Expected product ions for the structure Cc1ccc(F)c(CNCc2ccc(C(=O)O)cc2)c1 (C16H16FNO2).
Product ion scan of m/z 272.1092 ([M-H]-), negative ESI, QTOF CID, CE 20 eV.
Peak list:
272.1085[100] / 228.1198[91] / 123.0619[39] / 109.0470[34] / 89.0391[5] / 229.1131[3]
Ion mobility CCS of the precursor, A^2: 168.6
